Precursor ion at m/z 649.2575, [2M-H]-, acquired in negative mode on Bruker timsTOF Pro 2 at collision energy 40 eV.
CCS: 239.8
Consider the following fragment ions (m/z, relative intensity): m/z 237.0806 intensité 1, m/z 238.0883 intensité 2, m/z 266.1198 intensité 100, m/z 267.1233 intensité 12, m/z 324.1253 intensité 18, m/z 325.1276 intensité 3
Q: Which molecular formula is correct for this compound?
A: C16H20FNO5
Q: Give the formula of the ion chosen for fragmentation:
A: C32H39F2N2O10-
Q: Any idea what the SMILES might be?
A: CCOc1cc(C(=O)N2CC(C)C(F)C2)ccc1OCC(=O)O
